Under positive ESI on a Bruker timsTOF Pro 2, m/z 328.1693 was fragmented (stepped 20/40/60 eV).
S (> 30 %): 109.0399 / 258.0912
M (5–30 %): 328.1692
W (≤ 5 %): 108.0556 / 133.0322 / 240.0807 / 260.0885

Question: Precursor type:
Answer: [M+H]+
Question: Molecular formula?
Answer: C15H25N3O3S
Question: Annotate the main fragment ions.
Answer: 258.0912 C10H16N3O3S+, 109.0399 C5H5N2O+
Question: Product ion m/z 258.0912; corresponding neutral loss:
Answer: C5H10
Question: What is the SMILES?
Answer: CCC(CC)n1nc(C)cc1C(=O)NC1CCS(=O)(=O)CC1
